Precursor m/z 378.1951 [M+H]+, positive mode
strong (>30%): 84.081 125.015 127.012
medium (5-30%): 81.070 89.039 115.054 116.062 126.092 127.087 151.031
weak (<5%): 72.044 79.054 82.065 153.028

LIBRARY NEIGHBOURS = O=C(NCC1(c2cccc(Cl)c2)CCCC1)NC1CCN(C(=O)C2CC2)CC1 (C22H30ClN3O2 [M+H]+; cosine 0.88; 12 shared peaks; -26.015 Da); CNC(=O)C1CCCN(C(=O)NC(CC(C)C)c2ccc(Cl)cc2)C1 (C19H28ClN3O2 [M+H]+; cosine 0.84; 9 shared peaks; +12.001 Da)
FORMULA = C20H28ClN3O2
FRAGMENTS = 127.087 C6H11N2O+; 126.092 C7H12NO+; 125.015 C7H6Cl+; 89.039 C7H5+; 84.081 C5H10N+
GROUPS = amide; urea; benzene ring; piperidine; aryl chloride
SMILES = CC(=O)N1CCC(NC(=O)NC(c2cccc(Cl)c2)C2CCCC2)CC1
INSTRUMENT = Bruker timsTOF Pro 2
COLLISION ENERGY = 60 eV
CCS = 189.1
